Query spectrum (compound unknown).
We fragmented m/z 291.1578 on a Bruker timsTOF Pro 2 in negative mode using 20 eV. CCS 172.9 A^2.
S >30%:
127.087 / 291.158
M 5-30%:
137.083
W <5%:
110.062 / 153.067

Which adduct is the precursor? [M-H]-
State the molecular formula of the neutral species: C13H20N6O2
SMILES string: N(C(=O)N1CCCC(C(N)=O)C1)c1cnc(N(C)C)nc1
